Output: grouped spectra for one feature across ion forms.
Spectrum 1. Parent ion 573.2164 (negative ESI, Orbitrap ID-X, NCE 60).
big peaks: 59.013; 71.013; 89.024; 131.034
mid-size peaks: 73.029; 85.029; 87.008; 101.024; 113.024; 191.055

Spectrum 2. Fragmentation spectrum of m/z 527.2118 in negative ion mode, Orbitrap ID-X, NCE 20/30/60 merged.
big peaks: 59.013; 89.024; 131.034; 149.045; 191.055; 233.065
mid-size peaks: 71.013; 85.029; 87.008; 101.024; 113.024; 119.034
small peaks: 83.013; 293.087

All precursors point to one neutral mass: 528.2182 from 573.2164 as [M+HCOO]-; 528.2191 from 527.2118 as [M-H]-.
FORMULA	C25H36O12
FRAGMENTS	from the [M+HCOO]- precursor, 131.034 C5H7O4-; 101.024 C4H5O3-; 89.024 C3H5O3-; 71.013 C3H3O2-; 59.013 C2H3O2-
SMILES	OCC=CC#CC#CC=CCCC(CCO)OC1OC(CO)C(O)C(O)C1OC1OCC(O)C(O)C1O
NAME	Coreoside b
